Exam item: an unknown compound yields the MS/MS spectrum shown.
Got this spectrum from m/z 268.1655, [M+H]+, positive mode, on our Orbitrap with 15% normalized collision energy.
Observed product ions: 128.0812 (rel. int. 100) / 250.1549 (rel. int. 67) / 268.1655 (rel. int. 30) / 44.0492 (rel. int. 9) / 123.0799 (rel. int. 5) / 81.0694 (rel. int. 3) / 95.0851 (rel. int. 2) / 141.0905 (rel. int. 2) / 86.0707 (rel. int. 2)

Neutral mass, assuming [M+H]+: 268.1655 - 1.0073 = 267.1582 Da.
Q: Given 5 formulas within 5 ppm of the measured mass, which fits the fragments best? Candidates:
C13H21N3O3 -0.3 ppm, 100%
C8H22ClN7O +2.9 ppm, 41%
C7H22N7O2P +3.6 ppm, 100%
Fragment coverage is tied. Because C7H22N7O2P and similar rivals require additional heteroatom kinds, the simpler C13H21N3O3 is chosen (-0.3 ppm; RDBE 5).
Annotated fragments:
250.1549 C13H20N3O2+, loss of water (H2O)
128.0812 C5H10N3O+, loss of C8H12O2
123.0799 C8H11O+, loss of C5H11N3O2
44.0492 C2H6N+, loss of C11H16N2O3
Fragment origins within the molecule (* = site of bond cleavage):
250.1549 *C1CCCCC1CC(=O)N(C)Cc1noc(C)n1
128.0812 *N(C)Cc1noc(C)n1
123.0799 *C(=O)CC1CCCCC1*
Final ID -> C1CCCC(CC(=O)N(C)Cc2noc(C)n2)C1O | C13H21N3O3
